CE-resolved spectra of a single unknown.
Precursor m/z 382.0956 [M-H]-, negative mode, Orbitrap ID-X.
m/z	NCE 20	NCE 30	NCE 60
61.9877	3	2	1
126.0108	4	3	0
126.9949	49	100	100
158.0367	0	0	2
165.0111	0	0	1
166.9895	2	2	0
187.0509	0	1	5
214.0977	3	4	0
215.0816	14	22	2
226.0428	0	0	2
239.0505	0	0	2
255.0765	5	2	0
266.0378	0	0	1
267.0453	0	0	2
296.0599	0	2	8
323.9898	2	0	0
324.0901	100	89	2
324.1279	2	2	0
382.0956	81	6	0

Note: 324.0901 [C18H15ClN3O-] is the top peak at low CE, replaced by 126.9949 [C6H4ClO-] once the energy is high.
Identify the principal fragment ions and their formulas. 324.0901 C18H15ClN3O-, 126.9949 C6H4ClO-. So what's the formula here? C20H18ClN3O3. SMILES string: CCOc1ccc(-c2cccc(NC(=O)COc3ccc(Cl)cc3)c2)nn1.
